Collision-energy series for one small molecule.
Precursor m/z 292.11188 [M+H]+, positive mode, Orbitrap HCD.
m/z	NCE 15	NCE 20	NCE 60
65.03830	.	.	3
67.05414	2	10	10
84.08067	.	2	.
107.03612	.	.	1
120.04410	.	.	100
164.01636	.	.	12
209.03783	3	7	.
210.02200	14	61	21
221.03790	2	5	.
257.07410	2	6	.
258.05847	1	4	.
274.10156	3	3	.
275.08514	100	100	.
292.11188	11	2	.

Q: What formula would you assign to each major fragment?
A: 275.08514 C14H15N2O2S+, 164.01636 C8H6NOS+, 67.05414 C5H7+
Q: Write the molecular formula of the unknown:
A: C14H17N3O2S
Q: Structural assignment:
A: Cc1ccc(-c2nc(C(=O)NCC(N)C3CC3)cs2)o1
